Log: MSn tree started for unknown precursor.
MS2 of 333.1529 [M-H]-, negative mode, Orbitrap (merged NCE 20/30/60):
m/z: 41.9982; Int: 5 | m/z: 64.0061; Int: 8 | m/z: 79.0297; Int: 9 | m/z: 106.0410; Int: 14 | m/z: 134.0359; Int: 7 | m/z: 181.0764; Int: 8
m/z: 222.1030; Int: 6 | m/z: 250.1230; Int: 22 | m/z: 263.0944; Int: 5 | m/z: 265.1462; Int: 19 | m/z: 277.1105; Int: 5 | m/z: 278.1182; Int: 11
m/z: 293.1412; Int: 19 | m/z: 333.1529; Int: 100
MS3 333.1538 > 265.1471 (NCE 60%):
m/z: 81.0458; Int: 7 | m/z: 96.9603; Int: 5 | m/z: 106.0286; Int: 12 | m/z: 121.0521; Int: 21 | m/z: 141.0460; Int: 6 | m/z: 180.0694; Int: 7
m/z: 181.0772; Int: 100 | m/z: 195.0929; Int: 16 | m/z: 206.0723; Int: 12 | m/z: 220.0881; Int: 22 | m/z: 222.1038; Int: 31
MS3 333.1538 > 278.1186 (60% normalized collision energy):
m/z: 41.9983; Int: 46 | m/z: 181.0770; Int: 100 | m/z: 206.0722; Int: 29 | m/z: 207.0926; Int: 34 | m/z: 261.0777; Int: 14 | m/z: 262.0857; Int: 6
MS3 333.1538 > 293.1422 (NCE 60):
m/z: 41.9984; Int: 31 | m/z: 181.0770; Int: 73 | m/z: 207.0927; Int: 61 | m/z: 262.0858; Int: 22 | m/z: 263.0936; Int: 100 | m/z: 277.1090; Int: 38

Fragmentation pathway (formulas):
C17H19F2N4O- -(CH5F2)-> C16H14N4O-
C17H19F2N4O- -(F2H2)-> C17H17N4O-
What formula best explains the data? C17H20F2N4O. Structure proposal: Cn1ncc(NC(=O)N2CC(C)(C)C2c2ccccc2)c1C(F)F.
